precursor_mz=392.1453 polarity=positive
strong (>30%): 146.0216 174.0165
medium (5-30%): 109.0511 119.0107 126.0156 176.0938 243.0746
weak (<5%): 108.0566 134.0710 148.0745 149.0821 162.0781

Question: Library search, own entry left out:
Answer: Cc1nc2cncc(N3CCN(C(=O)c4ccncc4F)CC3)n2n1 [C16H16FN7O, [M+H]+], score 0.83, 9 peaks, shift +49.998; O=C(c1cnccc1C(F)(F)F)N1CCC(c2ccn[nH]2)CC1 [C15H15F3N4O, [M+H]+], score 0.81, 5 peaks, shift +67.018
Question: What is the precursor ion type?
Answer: [M+H]+
Question: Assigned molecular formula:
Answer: C17H16F3N7O
Question: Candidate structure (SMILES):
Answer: Cc1cc(N2CCN(C(=O)c3ccncc3C(F)(F)F)CC2)n2ncnc2n1
Question: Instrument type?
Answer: Bruker timsTOF Pro 2
Question: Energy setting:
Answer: 60 eV
Question: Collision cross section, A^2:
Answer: 185.5
